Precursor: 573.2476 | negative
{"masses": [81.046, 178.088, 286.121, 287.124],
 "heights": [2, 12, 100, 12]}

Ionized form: [2M-H]-. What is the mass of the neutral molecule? 287.1270. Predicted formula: C15H17N3O3. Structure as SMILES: Cc1nc(C(=O)Nc2ccc(CC(C)C(=O)O)cc2)c[nH]1. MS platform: Bruker timsTOF Pro 2. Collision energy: stepped 20/40/60 eV. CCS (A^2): 224.1.
